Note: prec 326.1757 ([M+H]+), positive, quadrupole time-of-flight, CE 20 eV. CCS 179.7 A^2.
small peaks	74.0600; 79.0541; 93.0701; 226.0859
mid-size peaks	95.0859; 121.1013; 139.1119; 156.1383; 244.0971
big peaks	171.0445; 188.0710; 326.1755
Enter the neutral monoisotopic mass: 325.1678. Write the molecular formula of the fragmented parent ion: C20H24NO3+. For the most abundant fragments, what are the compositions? 244.0971 C14H14NO3+, 188.0710 C11H10NO2+, 171.0445 C11H7O2+, 139.1119 C9H15O+, 121.1013 C9H13+. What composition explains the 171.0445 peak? C11H7O2+. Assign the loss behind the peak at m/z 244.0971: C6H10. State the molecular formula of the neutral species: C20H23NO3. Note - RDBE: 10. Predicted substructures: amide, phenol, benzene ring. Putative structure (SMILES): O=C(NC1CCOC2(CCCC2)C1)c1cc2ccccc2cc1O.
